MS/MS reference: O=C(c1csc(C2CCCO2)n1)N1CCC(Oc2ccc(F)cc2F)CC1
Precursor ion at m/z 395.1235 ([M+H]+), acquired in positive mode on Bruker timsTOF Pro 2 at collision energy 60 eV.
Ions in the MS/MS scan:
ProductMz: 71.050; 111.986; 136.023; 152.017; 154.033; 182.028; 200.039
intensity: 0.38; 0.16; 0.07; 0.04; 0.03; 1.00; 0.06
assignment: C4H7O+; -; -; -; -; -; -
